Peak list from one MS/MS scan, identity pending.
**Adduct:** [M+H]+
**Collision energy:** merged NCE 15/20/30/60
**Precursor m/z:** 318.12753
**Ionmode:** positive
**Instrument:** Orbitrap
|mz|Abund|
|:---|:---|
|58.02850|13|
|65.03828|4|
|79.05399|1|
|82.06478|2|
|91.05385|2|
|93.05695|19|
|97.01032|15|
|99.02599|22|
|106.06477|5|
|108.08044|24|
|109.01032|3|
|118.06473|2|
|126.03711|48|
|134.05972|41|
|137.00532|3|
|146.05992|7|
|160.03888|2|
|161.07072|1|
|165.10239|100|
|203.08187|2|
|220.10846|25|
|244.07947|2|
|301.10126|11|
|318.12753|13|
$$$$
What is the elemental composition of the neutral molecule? C16H19N3O2S. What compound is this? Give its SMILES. c1(CC(N)C(=O)Nc2ccc(C(=O)NC)cc2C)cccs1.
